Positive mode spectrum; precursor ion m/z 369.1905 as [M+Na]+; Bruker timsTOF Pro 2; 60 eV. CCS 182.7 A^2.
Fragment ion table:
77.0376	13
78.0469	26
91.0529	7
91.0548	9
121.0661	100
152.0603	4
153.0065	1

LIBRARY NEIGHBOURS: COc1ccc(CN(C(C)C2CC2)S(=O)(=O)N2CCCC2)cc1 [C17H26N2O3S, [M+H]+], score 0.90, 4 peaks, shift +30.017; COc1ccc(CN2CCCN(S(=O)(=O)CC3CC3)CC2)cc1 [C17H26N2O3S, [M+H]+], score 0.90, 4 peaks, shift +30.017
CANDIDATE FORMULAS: C18H26N4O3 (+2.3 ppm), C14H30F3N2O2P (+4.6 ppm), C11H23FN10O2 (+6.7 ppm), C15H27F5N2O (-8.9 ppm); 26 CHNOPSFCl formulas within 10 ppm
FORMULA: C18H26N4O3
PRECURSOR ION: C18H26N4NaO3+
FRAGMENTS: 121.0661 C8H9O+; 91.0548 C7H7+; 78.0469 C6H6+; 77.0376 C6H5+
SMILES: COc1ccc(CN(C)C(=O)NCCCc2nc(C(C)C)no2)cc1
